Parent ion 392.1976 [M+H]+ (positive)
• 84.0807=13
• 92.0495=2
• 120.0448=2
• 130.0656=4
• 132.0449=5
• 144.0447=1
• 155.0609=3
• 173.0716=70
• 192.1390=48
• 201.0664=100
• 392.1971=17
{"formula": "C23H25N3O3", "smiles": "Cc1ccc(OC2CCN(C(=O)CCc3nc4ccccc4c(=O)[nH]3)CC2)cc1", "instrument": "Bruker timsTOF Pro 2", "collision_energy": "stepped 20/40/60 eV", "ccs": "201.3"}
